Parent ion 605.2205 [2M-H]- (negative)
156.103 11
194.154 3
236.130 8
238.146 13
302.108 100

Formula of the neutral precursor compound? C13H21NO5S. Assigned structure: O=C(O)CCC1CCCCN1C(=O)C1CCS(=O)(=O)C1. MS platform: Bruker timsTOF Pro 2. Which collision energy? stepped 20/40/60 eV. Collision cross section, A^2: 231.4.
